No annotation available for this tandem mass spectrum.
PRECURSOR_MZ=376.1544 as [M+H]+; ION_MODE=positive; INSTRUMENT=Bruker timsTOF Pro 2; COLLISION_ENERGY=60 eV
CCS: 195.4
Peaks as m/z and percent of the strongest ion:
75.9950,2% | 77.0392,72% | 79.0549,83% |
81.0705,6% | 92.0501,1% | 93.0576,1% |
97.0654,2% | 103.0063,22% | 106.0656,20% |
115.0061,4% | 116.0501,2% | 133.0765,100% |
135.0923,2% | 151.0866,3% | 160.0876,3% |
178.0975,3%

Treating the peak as [M+H]+ leaves a neutral of 376.1544 - 1.0073 = 375.1471 Da.
Elemental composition C18H22ClN5O2 (+2.5 ppm, RDBE 10), picked from 90 formulas within 10 ppm.
Interpretation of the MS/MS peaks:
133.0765 C8H9N2+, loss of C10H14ClN3O2
106.0656 C7H8N+, loss of C11H15ClN4O2
103.0063 C3H4ClN2+, loss of C15H19N3O2
79.0549 C6H7+, loss of C12H16ClN5O2
77.0392 C6H5+, loss of C12H18ClN5O2
Correct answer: O=C(NC1CC(Cn2cc(Cl)cn2)CC1O)c1cnc2c(n1)CCCC2 with formula C18H22ClN5O2
